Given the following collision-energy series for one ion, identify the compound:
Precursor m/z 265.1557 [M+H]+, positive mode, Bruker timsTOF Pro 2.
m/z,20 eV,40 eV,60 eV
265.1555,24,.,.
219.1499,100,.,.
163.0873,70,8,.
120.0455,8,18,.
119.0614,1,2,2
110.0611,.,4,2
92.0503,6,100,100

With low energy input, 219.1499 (C13H19N2O+) is the prominent product ion; with high energy input, 92.0503 (C6H6N+) is.
Q: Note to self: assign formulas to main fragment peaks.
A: 219.1499 C13H19N2O+, 163.0873 C9H11N2O+, 120.0455 C7H6NO+, 92.0503 C6H6N+
Q: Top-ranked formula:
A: C14H20N2O3
Q: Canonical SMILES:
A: Cc1cccc(C(=O)NC(CC(C)(C)C)C(=O)O)n1
